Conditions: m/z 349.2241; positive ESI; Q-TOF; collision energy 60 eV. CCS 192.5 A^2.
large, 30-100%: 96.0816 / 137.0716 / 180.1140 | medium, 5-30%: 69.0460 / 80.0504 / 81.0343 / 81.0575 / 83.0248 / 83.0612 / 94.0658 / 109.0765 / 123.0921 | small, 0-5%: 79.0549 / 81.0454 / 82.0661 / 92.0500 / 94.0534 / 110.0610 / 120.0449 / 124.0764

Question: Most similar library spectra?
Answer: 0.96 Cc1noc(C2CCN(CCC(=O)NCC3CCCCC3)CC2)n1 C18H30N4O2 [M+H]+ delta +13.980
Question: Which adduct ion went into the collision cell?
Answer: [M+H]+
Question: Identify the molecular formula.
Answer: C18H28N4O3
Question: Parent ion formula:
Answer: C18H29N4O3+
Question: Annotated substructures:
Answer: amide; tertiary amine; piperidine; morpholine
Question: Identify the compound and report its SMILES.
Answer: N1(CC(=O)N2CCOC3CCCCC32)CCC(c2nc(C)no2)CC1
